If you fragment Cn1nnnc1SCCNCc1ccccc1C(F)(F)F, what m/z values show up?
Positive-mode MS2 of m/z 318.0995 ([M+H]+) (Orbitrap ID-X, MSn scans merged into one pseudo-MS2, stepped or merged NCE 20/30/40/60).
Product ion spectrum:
Dominant [above 30% of base peak] at m/z 83.029,109.045,141.051,159.042,168.062.
Intermediate [5-30%] at m/z 57.013,89.038,91.054,116.049,136.056,202.084,234.056.
